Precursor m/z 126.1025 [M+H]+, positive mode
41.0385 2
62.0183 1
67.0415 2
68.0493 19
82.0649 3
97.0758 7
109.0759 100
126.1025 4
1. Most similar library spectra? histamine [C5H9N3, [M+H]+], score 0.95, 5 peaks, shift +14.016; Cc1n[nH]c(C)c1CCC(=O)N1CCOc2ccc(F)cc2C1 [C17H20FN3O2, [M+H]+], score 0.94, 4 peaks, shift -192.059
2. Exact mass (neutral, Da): 125.0953
3. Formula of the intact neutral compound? C6H11N3
4. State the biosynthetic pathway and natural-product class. Alkaloids; Histidine alkaloids; Imidazole alkaloids
5. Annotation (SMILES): Cn1cnc(CCN)c1
6. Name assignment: 1-Methylhistamine
7. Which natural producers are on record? Homo sapiens
8. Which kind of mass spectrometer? Orbitrap ID-X
9. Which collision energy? NCE 30
